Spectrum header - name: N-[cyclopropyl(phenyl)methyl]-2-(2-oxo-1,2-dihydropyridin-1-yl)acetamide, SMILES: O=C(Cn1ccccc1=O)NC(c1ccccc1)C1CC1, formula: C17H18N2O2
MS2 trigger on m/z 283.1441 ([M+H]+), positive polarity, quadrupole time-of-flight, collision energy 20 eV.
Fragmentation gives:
116.065 3
129.068 5
131.086 100
136.040 5
